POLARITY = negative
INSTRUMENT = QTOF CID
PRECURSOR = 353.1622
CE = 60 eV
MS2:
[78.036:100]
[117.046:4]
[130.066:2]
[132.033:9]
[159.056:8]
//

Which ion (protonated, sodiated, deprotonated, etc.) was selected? [M-H]-. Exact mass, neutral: 354.1692. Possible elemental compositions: C19H22N4O3 (+0.8 ppm), C18H27ClN2O3 (-4.4 ppm), C12H19FN10O2 (+5.2 ppm), C9H20F6N8 (-5.7 ppm), C14H20F2N8O (-9.4 ppm); 53 CHNOPSFCl formulas within 10 ppm. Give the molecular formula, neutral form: C19H22N4O3. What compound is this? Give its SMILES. CCN1CCN(c2ccccc2NC(=O)c2ccc(C(=O)O)nc2)CC1.
